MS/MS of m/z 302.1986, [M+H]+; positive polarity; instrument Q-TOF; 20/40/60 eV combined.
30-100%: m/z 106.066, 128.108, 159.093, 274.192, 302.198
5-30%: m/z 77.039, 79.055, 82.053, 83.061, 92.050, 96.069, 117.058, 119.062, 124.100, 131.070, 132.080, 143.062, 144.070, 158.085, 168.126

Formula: C16H23N5O
Smiles: Cc1ncccc1Cn1cc(CN2CC(C)OC(C)C2)nn1
